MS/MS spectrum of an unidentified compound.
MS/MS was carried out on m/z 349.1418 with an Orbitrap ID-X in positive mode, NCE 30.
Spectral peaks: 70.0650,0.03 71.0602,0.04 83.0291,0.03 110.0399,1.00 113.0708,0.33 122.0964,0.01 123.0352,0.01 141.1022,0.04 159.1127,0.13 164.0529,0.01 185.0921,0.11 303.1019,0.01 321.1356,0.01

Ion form [M+H]+; neutral M computed as 349.1418 - 1.0073 = 348.1345.
45 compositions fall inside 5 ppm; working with C15H17FN6O3 (-0.3 ppm; RDBE 10).
With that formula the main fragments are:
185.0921 C8H13N2O3+, loss of C7H5FN4
159.1127 C7H15N2O2+, loss of C8H3FN4O
141.1022 C7H13N2O+, loss of C8H5FN4O2
113.0708 C5H9N2O+, loss of C10H9FN4O2
70.0650 C4H8N+, loss of C11H10FN5O3
Pieces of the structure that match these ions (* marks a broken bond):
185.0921 *C(=O)N1CCN(C(=O)OCC)CC1
159.1127 *N1CCN(C(=O)OCC)CC1
Annotation: CCOC(=O)N1CCN(C(=O)c2nnn(-c3ccc(F)cc3)n2)CC1, C15H17FN6O3
